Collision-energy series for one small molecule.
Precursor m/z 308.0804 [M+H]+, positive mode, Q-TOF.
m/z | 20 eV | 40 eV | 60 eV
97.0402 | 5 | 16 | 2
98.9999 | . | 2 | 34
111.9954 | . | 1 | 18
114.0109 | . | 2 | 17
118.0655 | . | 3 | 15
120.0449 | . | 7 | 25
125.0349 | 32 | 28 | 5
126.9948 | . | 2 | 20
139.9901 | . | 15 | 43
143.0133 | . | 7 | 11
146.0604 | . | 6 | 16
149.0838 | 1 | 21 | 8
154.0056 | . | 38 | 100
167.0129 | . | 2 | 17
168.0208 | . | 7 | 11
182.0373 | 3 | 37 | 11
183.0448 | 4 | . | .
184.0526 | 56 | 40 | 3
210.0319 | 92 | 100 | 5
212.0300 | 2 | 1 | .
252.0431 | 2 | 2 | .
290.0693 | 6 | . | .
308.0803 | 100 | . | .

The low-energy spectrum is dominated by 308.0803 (C14H15ClN3O3+), the high-energy spectrum by 154.0056 (C7H5ClNO+).
{"fragments": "210.0319 C10H9ClNO2+, 184.0526 C9H11ClNO+, 182.0373 C9H9ClNO+, 168.0208 C8H7ClNO+, 154.0056 C7H5ClNO+, 146.0604 C9H8NO+, 139.9901 C6H3ClNO+, 126.9948 C6H4ClO+", "formula": "C14H14ClN3O3", "smiles": "Cc1nnc(CC(=O)N2CC(C)Oc3c(Cl)cccc32)o1"}
